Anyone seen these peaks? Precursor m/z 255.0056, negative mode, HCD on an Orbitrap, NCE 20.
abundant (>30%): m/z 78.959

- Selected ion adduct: [M-H]-
- Neutral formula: C10H9O6P
- Which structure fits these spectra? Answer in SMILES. Cc1cc(=O)oc2cc(OP(=O)(O)O)ccc12
- What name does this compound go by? 4-Methylumbelliferyl phosphate
